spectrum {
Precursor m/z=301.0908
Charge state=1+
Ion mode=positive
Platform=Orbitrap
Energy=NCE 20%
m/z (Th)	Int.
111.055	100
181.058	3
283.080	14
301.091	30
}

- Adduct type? [M+H]+
- Mass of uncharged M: 300.0834
- Neutral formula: C12H11F3N4O2
- Number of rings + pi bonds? 8
- Predicted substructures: amide; pyridine; pyrazole; trifluoromethyl
- Can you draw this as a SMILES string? O=C(Cc1ccn(CC(F)(F)F)n1)Nc1ncccc1O
